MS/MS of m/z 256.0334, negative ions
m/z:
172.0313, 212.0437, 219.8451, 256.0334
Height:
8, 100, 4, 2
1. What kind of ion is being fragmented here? [M-H]-
2. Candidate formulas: C10H6F3N3O2 (-2.1 ppm), C13H5F2N3O (+2.4 ppm), C6H13FN3O3PS (+2.9 ppm), C6H12ClN3O6 (-3.1 ppm), C12H10ClF2NO (-4.8 ppm); 13 CHNOPSFCl formulas within 5 ppm
3. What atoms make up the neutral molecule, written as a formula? C10H6F3N3O2
4. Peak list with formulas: 212.0437 C9H5F3N3-, 172.0313 C9H3FN3-
5. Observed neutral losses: CO2 (carbon dioxide) to 212.0437
6. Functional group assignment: carboxylic acid; pyridine; pyrazole; trifluoromethyl
7. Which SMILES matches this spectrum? O=C(O)c1cnn(-c2ccccn2)c1C(F)(F)F
8. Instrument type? Orbitrap ID-X
9. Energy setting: NCE 15
